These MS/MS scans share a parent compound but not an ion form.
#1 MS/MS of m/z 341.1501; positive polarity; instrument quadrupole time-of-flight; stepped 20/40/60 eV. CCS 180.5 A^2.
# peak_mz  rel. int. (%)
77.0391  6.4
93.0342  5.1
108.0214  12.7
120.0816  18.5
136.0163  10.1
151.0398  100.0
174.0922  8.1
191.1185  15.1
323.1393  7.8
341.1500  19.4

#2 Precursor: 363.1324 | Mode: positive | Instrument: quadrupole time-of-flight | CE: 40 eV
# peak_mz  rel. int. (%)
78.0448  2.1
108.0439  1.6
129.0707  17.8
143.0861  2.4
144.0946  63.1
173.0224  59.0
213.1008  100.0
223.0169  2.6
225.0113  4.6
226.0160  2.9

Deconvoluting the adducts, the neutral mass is 340.1428 from 341.1501 as [M+H]+; 340.1432 from 363.1324 as [M+Na]+.
Which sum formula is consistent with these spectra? C19H20N2O4
Key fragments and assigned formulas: from the [M+Na]+ precursor, 213.1008 C11H14N2NaO+; 173.0224 C10H5O3+; 129.0707 C10H9+
Structure, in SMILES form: COc1cccc(C(=O)NC2CC(C)N(c3ccccc3)C2=O)c1O
